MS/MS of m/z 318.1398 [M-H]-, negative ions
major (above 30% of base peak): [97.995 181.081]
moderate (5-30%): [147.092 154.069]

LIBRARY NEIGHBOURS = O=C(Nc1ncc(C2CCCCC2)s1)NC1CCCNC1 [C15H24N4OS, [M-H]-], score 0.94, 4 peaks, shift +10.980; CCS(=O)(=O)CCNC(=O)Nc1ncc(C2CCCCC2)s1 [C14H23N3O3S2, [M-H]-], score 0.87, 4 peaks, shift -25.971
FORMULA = C15H21N5OS
GROUPS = urea; pyrazole; thiazole
SMILES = Cn1nccc1CNC(=O)Nc1ncc(C2CCCCC2)s1
INSTRUMENT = Bruker timsTOF Pro 2
COLLISION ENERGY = 40 eV
CCS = 185.6
